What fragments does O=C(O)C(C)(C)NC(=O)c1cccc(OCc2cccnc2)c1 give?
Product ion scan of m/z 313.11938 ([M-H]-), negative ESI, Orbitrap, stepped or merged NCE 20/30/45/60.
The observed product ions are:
Mz 41.99810 Int 3 "CNO-"
Mz 82.00556 Int 2
Mz 92.02629 Int 16 "C6H4O-"
Mz 105.03413 Int 3 "C7H5O-"
Mz 106.02954 Int 3 "C6H4NO-"
Mz 108.02090 Int 6
Mz 160.04057 Int 2 "C9H6NO2-"
Mz 162.09279 Int 13 "C10H12NO-"
Mz 176.07148 Int 65 "C10H10NO2-"
Mz 177.07959 Int 9 "C10H11NO2-"
Mz 184.07628 Int 3 "C12H10NO-"
Mz 190.08756 Int 38 "C11H12NO2-"
Mz 269.12959 Int 6 "C16H17N2O2-"
Mz 313.11982 Int 100 "C17H17N2O4-"
